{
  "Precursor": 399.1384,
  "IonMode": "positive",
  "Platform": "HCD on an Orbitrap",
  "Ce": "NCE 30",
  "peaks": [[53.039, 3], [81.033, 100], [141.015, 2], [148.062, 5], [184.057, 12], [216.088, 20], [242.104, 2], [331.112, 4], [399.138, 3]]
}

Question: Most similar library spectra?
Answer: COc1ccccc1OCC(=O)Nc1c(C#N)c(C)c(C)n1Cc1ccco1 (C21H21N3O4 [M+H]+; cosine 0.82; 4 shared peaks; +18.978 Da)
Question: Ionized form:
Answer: [M+H]+
Question: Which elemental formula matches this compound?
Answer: C19H16F2N6O2
Question: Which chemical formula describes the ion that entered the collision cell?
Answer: C19H17F2N6O2+
Question: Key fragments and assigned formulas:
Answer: 331.112 C15H13F2N6O+, 216.088 C10H10N5O+, 184.057 C9H8F2NO+, 148.062 C6H6N5+, 81.033 C5H5O+
Question: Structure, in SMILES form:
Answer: O=C(NCCn1ncc2c(NCc3ccco3)ncnc21)c1ccc(F)cc1F
